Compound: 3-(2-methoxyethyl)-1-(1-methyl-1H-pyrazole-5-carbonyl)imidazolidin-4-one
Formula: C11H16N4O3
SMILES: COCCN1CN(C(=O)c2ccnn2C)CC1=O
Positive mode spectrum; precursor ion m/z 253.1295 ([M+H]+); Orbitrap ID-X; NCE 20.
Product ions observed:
56.049	2	C3H6N+
58.065	7	C3H8N+
59.049	4	C3H7O+
88.075	62	C4H10NO+
109.039	34	C5H5N2O+
127.086	6	C6H11N2O+
138.066	100	C6H8N3O+
150.066	16	C7H8N3O+
166.061	31	C7H8N3O2+
221.104	5	C10H13N4O2+
253.130	22	C11H17N4O3+
